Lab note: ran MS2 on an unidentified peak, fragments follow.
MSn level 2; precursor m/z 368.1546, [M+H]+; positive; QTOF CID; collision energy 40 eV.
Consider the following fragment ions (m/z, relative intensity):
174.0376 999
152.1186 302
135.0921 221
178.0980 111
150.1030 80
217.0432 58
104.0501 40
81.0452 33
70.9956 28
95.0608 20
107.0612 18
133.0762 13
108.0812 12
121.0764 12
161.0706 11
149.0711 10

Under [M+H]+, neutral M equals 368.1546 - 1.0073 = 367.1473 Da.
Taking C19H21N5OS from the 73 candidates at 10 ppm (+1.7 ppm error, RDBE 12).
Formulas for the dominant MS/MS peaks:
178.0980 C9H12N3O+, loss of C10H10N2S
174.0376 C10H8NS+, loss of C9H14N4O
152.1186 C8H14N3+, loss of C11H8N2OS
150.1030 C8H12N3+, loss of C11H10N2OS
135.0921 C8H11N2+, loss of C11H11N3OS
Identity: N-[(2-phenyl-1,3-thiazol-4-yl)methyl]-4-(1H-pyrazol-5-yl)piperidine-1-carboxamide, C19H21N5OS, structure O=C(NCc1csc(-c2ccccc2)n1)N1CCC(c2ccn[nH]2)CC1.
